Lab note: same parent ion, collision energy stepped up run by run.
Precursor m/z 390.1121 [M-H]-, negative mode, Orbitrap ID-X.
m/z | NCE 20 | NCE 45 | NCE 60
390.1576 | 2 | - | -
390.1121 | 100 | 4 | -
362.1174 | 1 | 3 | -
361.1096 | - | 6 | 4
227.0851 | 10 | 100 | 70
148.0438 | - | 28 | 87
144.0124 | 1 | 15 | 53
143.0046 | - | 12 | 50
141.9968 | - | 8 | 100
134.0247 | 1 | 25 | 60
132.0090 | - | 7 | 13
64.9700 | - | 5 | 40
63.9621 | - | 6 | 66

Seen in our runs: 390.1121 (C18H20N3O5S-) tops the low-energy scan, 141.9968 (C5H4NO2S-) tops the high-energy scan.
Q: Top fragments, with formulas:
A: 227.0851 C10H15N2O2S-; 148.0438 C5H10NO2S-; 144.0124 C5H6NO2S-; 143.0046 C5H5NO2S-; 141.9968 C5H4NO2S-; 134.0247 C7H4NO2-; 132.0090 C7H2NO2-; 64.9700 HO2S-
Q: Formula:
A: C18H21N3O5S
Q: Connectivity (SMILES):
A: O=S(=O)(c1cc(C(=O)Nc2ccc3c(c2)OCO3)n(C)c1)N1CCCCC1
